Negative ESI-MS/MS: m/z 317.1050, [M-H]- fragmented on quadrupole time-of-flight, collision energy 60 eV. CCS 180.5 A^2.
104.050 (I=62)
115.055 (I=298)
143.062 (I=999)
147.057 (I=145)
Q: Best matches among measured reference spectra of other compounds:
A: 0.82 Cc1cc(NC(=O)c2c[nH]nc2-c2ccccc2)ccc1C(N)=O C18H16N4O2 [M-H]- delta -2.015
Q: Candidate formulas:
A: C12H20Cl2N6 (-1.2 ppm), C18H14N4O2 (+1.9 ppm), C14H23Cl2F3 (-1.9 ppm), C18H22OS2 (+3.4 ppm), C10H18N6O4S (+3.9 ppm); 59 CHNOPSFCl formulas within 10 ppm
Q: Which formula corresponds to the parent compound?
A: C18H14N4O2
Q: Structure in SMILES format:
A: O=C1NCc2ccc(NC(=O)c3c[nH]nc3-c3ccccc3)cc21
